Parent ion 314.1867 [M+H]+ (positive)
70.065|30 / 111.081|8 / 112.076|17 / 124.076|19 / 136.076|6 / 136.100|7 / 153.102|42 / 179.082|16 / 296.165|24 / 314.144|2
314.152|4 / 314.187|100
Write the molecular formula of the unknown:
C18H23N3O2
rdbe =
9
What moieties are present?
urea, benzene ring, pyrrolidine
Top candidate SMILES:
Cc1cc(C)c(NC(=O)N2CCCC2c2cc(C)no2)c(C)c1
MS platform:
Orbitrap ID-X
Energy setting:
20% (normalized)
